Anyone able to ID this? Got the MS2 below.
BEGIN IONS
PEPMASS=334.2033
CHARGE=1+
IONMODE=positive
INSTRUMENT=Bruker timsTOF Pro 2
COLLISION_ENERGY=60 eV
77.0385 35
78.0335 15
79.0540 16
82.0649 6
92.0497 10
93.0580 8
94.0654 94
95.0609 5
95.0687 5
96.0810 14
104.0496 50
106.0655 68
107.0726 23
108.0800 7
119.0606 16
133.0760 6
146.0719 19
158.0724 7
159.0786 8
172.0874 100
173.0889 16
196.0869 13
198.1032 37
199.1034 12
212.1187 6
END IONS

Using [M+H]+, the arithmetic 334.2033 - 1.0073 gives 333.1960 Da for M.
The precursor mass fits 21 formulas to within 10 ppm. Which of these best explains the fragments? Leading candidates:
C17H24FN5O -1.4 ppm, 92%
C20H23N5 +2.0 ppm, 94%
C19H28ClN3 -3.5 ppm, 85%
C19H27NO4 +6.0 ppm, 86%
C17H27N5S -8.1 ppm, 94%
Parsimony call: C20H23N5 (+2.0 ppm, RDBE 12) beats C17H27N5S, which covers the fragments equally but needs more heteroatom kinds.
Peak-by-peak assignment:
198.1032 C12H12N3+, loss of C8H12N2
172.0874 C10H10N3+, loss of C10H14N2
146.0719 C8H8N3+, loss of C12H16N2
119.0606 C7H7N2+, loss of C13H17N3
106.0655 C7H8N+, loss of C13H16N4
104.0496 C7H6N+, loss of C13H18N4
94.0654 C6H8N+, loss of C14H16N4
79.0540 C6H7+, loss of C14H17N5
77.0385 C6H5+, loss of C14H19N5; phenyl
Output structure Cc1cc(CN2CCCC(c3n[nH]c(-c4ccccc4)n3)C2)ccn1, formula C20H23N5.
